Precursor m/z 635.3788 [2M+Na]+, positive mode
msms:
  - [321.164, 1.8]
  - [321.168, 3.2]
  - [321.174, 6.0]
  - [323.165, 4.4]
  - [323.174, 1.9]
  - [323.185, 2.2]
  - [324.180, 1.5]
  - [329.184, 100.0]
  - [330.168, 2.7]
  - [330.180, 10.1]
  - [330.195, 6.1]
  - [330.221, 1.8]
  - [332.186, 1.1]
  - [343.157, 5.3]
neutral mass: 306.1943
formula: C17H26N2O3
precursor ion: C34H52N4NaO6+
fragments: 329.184 C17H26N2NaO3+
instrument: Bruker timsTOF Pro 2
collision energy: 20 eV
ccs: 247.8
